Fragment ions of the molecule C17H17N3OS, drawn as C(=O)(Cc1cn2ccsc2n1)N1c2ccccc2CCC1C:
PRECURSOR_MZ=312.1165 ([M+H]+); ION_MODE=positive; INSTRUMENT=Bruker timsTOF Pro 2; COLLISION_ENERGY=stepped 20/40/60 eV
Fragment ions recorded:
tall (over 30%): 137.017; 312.117. medium (5 to 30%): 106.065; 111.001; 165.012; 174.092. short (up to 5%): 131.073; 148.113.
CCS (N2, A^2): 175.0
